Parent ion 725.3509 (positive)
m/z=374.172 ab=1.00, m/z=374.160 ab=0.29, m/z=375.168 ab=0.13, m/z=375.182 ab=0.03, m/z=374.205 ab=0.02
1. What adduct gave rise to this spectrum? [2M+Na]+
2. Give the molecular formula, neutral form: C18H21N7O
3. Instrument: Bruker timsTOF Pro 2
4. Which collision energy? 20 eV
5. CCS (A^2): 273.7
